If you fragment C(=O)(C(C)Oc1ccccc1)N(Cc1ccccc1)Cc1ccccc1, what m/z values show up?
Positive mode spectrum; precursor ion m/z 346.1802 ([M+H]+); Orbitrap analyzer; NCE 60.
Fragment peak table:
65.0382 (2, C5H5+), 91.0538 (100, C7H7+), 105.0694 (24, C8H9+), 106.0647 (16, C7H8N+), 121.0643 (3, C8H9O+), 166.0774 (3)
